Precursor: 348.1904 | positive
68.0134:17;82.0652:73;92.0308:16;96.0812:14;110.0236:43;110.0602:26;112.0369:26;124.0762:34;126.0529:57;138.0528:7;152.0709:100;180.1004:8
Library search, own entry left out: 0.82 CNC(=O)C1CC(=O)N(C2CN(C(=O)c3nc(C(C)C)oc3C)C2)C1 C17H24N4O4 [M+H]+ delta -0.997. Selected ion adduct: [M+H]+. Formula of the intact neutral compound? C16H24F3N3O2. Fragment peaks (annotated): 152.0709 C8H10NO2+; 126.0529 C4H7F3N+; 124.0762 C7H10NO+; 110.0236 C5H4NO2+; 82.0652 C5H8N+. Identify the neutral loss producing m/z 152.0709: C8H15F3N2. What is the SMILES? Cc1oc(C(C)C)nc1C(=O)NCC1CCCN(CC(F)(F)F)C1. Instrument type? Bruker timsTOF Pro 2. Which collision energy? 60 eV. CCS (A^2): 180.1.
